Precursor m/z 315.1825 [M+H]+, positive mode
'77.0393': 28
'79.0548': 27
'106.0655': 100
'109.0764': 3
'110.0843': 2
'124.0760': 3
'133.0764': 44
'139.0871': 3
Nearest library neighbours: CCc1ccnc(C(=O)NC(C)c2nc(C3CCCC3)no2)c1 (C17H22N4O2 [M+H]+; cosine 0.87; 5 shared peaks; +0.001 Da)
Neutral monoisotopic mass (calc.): 314.1743
Formulas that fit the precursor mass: C17H22N4O2 (+3.0 ppm), C14H26ClF3N2 (+5.0 ppm), C12H22F4N4O (+7.2 ppm), C10H27FN6S2 (+9.4 ppm); 28 CHNOPSFCl formulas within 10 ppm
Provide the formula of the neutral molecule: C17H22N4O2
Can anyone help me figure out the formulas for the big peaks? 133.0764 C8H9N2+, 106.0655 C7H8N+, 77.0393 C6H5+
Title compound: 3-(3,5-dimethyl-1H-pyrazol-4-yl)-4-(3,5-dimethylpyridine-2-carbonyl)morpholine
Candidate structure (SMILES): Cc1cnc(C(=O)N2CCOCC2c2c(C)n[nH]c2C)c(C)c1
Which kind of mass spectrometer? Bruker timsTOF Pro 2
CE: 60 eV
CCS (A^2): 169.8
